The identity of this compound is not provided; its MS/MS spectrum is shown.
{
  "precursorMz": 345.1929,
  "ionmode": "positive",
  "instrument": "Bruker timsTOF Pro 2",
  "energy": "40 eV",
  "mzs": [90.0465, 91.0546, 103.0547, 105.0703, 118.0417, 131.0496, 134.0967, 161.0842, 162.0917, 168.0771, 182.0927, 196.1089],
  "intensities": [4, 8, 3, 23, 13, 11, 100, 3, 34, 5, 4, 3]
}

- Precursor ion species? [M+H]+
- Main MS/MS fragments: 162.0917 C10H12NO+; 134.0967 C9H12N+; 131.0496 C9H7O+; 118.0417 C6H4N3+; 91.0546 C7H7+
- Assign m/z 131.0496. C9H7O+
- Identify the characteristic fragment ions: 91.0546 = benzyl/tropylium
- MolecularFormula: C18H24N4O3
- Total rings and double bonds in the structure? 9
- Elucidated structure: CCN(Cc1ccc(C(=O)N(C)C)cc1)c1nc(OC)cc(OC)n1
